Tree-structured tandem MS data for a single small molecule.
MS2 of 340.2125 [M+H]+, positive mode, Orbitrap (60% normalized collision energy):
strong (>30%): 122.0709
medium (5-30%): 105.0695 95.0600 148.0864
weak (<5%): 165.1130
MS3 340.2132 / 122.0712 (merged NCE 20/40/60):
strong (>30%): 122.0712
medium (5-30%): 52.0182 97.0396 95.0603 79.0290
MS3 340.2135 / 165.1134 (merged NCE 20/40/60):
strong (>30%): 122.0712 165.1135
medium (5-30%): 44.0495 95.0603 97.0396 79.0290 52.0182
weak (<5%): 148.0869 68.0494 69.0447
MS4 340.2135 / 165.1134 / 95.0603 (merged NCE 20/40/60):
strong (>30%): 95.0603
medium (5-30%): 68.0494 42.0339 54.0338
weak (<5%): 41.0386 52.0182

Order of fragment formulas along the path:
C19H26N5O+, minus C13H18N2O gives C6H8N3+
C19H26N5O+, minus C11H13NO gives C8H13N4+, minus C3H6N2 gives C5H7N2+
Formula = C19H25N5O
Smiles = Cc1ccccc1CC(C)NC(=O)N1CCN(c2cnccn2)CC1
